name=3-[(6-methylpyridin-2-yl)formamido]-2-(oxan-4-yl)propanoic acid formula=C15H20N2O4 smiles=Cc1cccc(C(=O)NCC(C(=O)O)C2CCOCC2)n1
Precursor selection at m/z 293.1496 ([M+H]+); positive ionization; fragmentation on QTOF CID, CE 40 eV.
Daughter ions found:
65.0389 0.04, 67.0547 0.11, 77.0389 0.06, 79.0548 0.03, 81.0702 0.05, 91.0549 0.06, 92.0503 0.79, 93.0707 0.08, 95.0499 1.00, 97.0658 0.10, 111.0807 0.03, 120.0452 0.38, 139.0767 0.02, 149.0720 0.21
Ion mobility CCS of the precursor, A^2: 171.9
